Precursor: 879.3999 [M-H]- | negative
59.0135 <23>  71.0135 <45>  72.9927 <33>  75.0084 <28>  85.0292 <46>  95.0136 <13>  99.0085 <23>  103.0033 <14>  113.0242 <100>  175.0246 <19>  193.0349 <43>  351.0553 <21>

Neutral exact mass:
880.4093
Formula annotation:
C44H64O18
Main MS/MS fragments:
193.0349 C6H9O7-, 113.0242 C5H5O3-, 99.0085 C4H3O3-, 85.0292 C4H5O2-, 75.0084 C2H3O3-, 72.9927 C2HO3-, 71.0135 C3H3O2-, 59.0135 C2H3O2-
Predicted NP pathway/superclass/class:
Terpenoids / Triterpenoids / Oleanane triterpenoids
Proposed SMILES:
CC(=O)OC1CC(C)(C(=O)O)CC2C3=CC(=O)C4C5(C)CCC(OC6OC(C(=O)O)C(O)C(O)C6OC6OC(C(=O)O)C(O)C(O)C6O)C(C)(C)C5CCC4(C)C3(C)CCC12C
Library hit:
22-Acetoxyglycyrrhizin
Taxonomic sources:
Glycyrrhiza inflata, Glycyrrhiza uralensis, Glycyrrhiza glabra
Instrument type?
Orbitrap ID-X
Which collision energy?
45% (normalized)
